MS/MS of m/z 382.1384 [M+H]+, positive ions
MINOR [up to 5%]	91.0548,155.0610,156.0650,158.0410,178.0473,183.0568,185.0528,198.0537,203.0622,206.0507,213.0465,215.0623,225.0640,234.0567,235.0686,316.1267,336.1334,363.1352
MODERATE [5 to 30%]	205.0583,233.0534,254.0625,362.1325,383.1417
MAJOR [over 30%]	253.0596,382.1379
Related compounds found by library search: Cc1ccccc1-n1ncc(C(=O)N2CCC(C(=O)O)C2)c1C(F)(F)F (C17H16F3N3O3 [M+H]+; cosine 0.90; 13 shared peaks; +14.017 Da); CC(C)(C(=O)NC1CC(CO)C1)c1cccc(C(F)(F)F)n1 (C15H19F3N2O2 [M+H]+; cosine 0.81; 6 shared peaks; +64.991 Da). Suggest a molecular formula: C18H18F3N3O3. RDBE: 10. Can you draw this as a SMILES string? Cc1ccccc1-n1ncc(C(=O)N2CCC(C)(C(=O)O)C2)c1C(F)(F)F. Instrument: Bruker timsTOF Pro 2. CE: stepped 20/40/60 eV. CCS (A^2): 182.6.
